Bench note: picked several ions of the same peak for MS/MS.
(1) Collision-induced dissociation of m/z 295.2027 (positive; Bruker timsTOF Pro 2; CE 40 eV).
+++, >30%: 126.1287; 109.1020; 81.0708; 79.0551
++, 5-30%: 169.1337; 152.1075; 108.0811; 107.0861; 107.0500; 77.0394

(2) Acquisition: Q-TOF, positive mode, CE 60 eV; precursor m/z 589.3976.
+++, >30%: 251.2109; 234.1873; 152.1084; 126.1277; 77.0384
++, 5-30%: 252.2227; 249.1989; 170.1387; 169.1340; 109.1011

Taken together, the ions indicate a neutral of 294.1954 from 295.2027 as [M+H]+, 294.1952 from 589.3976 as [2M+H]+.
- Candidate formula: C16H26N2O3
- Key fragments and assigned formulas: from the [2M+H]+ precursor, 251.2109 C15H27N2O+; 234.1873 C15H24NO+; 152.1084 C9H14NO+; 126.1277 C8H16N+; 77.0384 C6H5+
- Report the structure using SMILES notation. NCC1CCC(CNC(=O)C2(C(=O)O)CC=CCC2)CC1
